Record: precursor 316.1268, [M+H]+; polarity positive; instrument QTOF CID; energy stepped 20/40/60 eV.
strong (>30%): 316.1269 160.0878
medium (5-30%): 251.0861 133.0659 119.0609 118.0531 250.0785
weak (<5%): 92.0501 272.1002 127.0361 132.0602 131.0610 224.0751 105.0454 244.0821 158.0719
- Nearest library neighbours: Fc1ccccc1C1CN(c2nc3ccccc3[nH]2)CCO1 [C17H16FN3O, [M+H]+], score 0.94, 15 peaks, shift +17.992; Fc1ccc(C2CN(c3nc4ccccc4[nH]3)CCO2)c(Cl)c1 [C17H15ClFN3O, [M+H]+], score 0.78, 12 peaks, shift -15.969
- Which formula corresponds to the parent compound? C17H15F2N3O
- SMILES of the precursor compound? Fc1ccc(C2CN(c3nc4ccccc4[nH]3)CCO2)c(F)c1
- Putative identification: 2-[2-(2,4-difluorophenyl)morpholin-4-yl]-1H-1,3-benzodiazole
